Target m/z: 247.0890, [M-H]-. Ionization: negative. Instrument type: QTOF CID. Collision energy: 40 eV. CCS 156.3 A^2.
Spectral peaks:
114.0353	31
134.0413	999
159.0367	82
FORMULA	C13H13FN2O2
FRAGMENTS	159.0367 C9H4FN2-, 134.0413 C8H5FN-, 114.0353 C8H4N-
SMILES	O=C(NC1CCOC1)c1c[nH]c2cc(F)ccc12
NAME	6-fluoro-N-(oxolan-3-yl)-1H-indole-3-carboxamide
